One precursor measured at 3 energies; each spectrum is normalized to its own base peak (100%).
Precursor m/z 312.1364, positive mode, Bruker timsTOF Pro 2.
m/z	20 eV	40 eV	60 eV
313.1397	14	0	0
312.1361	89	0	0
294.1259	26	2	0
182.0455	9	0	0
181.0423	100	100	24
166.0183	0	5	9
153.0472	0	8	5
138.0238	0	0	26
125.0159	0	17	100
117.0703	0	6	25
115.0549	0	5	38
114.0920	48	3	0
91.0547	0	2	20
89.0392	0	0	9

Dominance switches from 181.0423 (C10H10ClO+) to 125.0159 (C7H6Cl+) across the collision energy range.
Which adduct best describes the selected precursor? [M+H]+. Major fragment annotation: 294.1259 C16H21ClNO2+; 181.0423 C10H10ClO+; 138.0238 C8H7Cl+; 125.0159 C7H6Cl+; 117.0703 C9H9+; 115.0549 C9H7+; 114.0920 C6H12NO+; 91.0547 C7H7+. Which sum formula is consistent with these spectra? C16H22ClNO3. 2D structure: COC1CC(CO)N(C(=O)c2ccc(C(C)C)c(Cl)c2)C1.
